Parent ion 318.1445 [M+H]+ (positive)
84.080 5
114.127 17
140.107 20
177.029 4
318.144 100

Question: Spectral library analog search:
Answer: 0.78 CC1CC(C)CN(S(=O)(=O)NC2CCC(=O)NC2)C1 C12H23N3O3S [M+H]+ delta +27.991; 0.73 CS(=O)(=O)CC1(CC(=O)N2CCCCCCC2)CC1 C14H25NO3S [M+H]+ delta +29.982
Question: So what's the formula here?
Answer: C14H21F2N3OS
Question: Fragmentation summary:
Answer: 177.029 C6H7F2N2S+; 140.107 C8H14NO+; 114.127 C7H16N+; 84.080 C5H10N+
Question: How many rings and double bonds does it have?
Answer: 5
Question: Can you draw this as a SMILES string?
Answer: C1CCN(C(=O)Cc2csc(NCC(F)F)n2)C(C)C1C
Question: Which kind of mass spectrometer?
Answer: Orbitrap ID-X
Question: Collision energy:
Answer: NCE 20%
